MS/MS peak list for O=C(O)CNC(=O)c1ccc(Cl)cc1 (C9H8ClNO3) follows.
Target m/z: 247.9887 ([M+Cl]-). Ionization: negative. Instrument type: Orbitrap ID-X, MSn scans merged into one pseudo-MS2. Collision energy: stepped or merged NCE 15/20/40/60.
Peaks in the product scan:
               Mass  relative abundance          annotation
-----------------------------------------------------------
           111.0007                  34             C6H4Cl-
           120.0454                   9             C7H6NO-
           132.0454                   7             C8H6NO-
           168.0218                 100           C8H7ClNO-
           212.0115                  92          C9H7ClNO3-
